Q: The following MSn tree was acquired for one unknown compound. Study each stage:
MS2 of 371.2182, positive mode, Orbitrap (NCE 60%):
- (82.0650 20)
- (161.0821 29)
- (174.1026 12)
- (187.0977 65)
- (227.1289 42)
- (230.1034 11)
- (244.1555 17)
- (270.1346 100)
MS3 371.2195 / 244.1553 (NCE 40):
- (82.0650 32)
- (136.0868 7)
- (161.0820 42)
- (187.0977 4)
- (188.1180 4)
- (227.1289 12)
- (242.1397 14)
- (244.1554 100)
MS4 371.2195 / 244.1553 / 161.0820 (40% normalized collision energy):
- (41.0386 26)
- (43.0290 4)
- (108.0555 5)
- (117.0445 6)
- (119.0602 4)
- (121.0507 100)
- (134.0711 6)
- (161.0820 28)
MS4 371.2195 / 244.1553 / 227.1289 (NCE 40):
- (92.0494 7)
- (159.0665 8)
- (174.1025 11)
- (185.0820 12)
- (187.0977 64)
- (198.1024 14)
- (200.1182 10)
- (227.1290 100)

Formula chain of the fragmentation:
C19H27N6O2+, minus C6H9NO2 gives C13H18N5+, minus C5H9N gives C8H9N4+
C19H27N6O2+, minus C6H9NO2 gives C13H18N5+, minus H3N gives C13H15N4+
Ion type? [M+H]+
Molecular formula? C19H26N6O2
Candidate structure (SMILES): O=C(NC1CCOCC1)N1CCC(c2nnc3ccc(C4CC4)nn23)CC1
